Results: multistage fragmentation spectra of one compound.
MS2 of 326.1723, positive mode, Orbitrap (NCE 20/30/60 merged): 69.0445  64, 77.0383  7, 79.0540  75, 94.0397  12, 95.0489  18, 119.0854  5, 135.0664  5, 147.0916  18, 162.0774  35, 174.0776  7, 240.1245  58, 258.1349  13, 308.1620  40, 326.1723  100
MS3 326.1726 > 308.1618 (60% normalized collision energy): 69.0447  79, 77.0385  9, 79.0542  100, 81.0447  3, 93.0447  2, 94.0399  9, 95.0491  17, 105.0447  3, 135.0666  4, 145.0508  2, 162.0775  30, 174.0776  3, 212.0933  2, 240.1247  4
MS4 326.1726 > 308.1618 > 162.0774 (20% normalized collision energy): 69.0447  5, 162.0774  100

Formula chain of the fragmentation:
C16H20N7O+ -(H2O)-> C16H18N7+ -(C9H10N2)-> C7H8N5+
Adduct	[M+H]+
Formula	C16H19N7O
Smiles	OC1CC(Cn2cccn2)CC1Nc1nccc(-n2ccnc2)n1
